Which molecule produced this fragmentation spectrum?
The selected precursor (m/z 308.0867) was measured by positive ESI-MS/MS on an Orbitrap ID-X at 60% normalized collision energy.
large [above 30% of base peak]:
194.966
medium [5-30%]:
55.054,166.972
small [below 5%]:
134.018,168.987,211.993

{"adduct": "[M+H]+", "formula": "C16H18ClNOS", "smiles": "CC1CCCC(C)N1C(=O)c1sc2ccccc2c1Cl"}
